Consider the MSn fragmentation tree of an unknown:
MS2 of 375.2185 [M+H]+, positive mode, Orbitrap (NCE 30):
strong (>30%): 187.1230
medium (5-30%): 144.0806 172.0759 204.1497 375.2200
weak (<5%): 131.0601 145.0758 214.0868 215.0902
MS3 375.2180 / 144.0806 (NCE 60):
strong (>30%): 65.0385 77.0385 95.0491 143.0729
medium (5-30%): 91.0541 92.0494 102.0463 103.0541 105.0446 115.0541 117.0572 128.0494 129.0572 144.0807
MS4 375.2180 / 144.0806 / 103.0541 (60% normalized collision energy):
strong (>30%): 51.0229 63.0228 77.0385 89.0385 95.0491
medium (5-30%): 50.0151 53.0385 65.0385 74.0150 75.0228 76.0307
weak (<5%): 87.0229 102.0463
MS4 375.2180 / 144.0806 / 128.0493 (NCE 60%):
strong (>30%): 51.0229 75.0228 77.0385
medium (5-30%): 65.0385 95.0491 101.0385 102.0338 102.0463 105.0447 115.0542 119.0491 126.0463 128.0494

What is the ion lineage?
C23H27N4O+, minus C13H17N3O gives C10H10N+, minus C2H3N gives C8H7+
C23H27N4O+, minus C13H17N3O gives C10H10N+, minus CH4 gives C9H6N+
So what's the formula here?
C23H26N4O
Compound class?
Indoles and derivatives
Structure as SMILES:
CC(C)CC(NC(=O)Cc1cn(C)c2ccccc12)c1nc2ccccc2[nH]1
